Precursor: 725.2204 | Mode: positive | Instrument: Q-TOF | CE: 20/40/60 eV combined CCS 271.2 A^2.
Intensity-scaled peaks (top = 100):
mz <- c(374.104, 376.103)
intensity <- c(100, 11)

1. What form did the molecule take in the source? [2M+Na]+
2. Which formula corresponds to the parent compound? C17H19ClFN3O2
